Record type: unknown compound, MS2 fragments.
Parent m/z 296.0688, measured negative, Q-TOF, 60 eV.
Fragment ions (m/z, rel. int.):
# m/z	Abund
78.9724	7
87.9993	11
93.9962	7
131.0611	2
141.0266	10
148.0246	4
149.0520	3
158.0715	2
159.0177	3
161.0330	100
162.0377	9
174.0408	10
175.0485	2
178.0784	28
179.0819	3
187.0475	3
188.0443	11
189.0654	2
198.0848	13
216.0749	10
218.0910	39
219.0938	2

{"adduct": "[M-H]-", "formula": "C10H14F3N3O2S", "name": "1-methanesulfonyl-4-[5-(trifluoromethyl)-1H-imidazol-2-yl]piperidine", "smiles": "CS(=O)(=O)N1CCC(c2ncc(C(F)(F)F)[nH]2)CC1"}
